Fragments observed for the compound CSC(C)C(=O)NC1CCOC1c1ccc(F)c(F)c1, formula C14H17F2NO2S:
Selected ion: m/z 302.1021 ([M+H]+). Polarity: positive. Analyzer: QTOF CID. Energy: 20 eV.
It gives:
x = 75.027 | height = 11 | assignment = C3H7S+
x = 120.048 | height = 2 | assignment = C4H10NOS+
x = 127.036 | height = 5 | assignment = C7H5F2+
x = 155.067 | height = 2 | assignment = C9H9F2+
x = 165.052 | height = 5 | assignment = C10H7F2+
x = 170.078 | height = 4 | assignment = C9H10F2N+
x = 182.078 | height = 57 | assignment = C10H10F2N+
x = 183.066 | height = 27
x = 200.089 | height = 100 | assignment = C10H12F2NO+
x = 236.089 | height = 3 | assignment = C13H12F2NO+
x = 284.092 | height = 4 | assignment = C14H16F2NOS+
x = 302.103 | height = 32 | assignment = C14H18F2NO2S+
